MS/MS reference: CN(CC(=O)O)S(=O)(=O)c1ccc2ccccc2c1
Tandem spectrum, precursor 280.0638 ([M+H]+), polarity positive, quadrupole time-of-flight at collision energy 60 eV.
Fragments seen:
# 5-30%
77.039, 101.039, 126.047
# 30-100%
127.055
CCS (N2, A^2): 158.5
